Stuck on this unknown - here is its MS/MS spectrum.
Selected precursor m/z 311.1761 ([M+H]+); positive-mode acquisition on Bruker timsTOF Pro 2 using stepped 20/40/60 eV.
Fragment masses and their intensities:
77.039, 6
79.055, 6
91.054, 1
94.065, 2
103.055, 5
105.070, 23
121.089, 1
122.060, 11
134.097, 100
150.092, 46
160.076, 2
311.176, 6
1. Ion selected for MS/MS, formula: C19H23N2O2+
2. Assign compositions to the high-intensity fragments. 150.092 C9H12NO+, 134.097 C9H12N+, 105.070 C8H9+
3. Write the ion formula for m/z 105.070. C8H9+
4. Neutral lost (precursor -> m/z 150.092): C10H11NO
5. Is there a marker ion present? 77.039 = phenyl
6. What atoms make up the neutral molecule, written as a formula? C19H22N2O2
7. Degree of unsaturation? 10
8. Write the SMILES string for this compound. Cc1cccc(C)c1NCC(=O)N1CCCc2cccc(O)c21
9. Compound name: 2-[(2,6-dimethylphenyl)amino]-1-(8-hydroxy-1,2,3,4-tetrahydroquinolin-1-yl)ethan-1-one
